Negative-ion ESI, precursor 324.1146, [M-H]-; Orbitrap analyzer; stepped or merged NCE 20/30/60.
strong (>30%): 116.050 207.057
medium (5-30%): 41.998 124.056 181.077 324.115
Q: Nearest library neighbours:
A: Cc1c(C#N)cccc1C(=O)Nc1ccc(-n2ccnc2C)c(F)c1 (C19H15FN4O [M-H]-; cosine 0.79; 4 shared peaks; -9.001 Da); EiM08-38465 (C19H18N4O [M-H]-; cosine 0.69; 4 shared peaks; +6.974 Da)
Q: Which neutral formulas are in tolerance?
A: C18H16FN3O2 (-2.4 ppm), C13H25ClNO4P (+2.8 ppm), C12H21ClFN3O4 (+4.4 ppm); 24 CHNOPSFCl formulas within 5 ppm
Q: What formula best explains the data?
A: C18H16FN3O2
Q: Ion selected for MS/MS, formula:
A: C18H15FN3O2-
Q: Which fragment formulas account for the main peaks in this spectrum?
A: 124.056 C7H7FN-; 116.050 C8H6N-; 41.998 CNO-
Q: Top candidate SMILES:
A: Cc1ccc(NC(=O)CNC(=O)c2c[nH]c3ccccc23)cc1F
Q: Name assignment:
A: N-(3-fluoro-4-methylphenyl)-2-[(1H-indol-3-yl)formamido]acetamide
